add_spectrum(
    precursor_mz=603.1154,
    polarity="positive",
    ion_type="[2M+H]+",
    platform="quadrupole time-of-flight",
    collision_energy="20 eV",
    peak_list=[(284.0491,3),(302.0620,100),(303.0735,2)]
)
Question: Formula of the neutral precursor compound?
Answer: C13H16ClNO3S
Question: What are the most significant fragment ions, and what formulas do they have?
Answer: 302.0620 C13H17ClNO3S+
